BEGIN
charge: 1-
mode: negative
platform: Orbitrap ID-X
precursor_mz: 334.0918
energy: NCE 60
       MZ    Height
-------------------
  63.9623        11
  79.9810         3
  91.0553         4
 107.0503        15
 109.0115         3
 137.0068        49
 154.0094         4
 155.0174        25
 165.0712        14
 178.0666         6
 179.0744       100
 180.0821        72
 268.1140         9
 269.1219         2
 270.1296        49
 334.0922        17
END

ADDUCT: [M-H]-
NEUTRAL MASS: 335.0980
FORMULA: C20H17NO2S
RDBE: 13
SMILES: c1(NS(=O)(=O)c2ccccc2C)ccc2c(c1)Cc1ccccc1-2
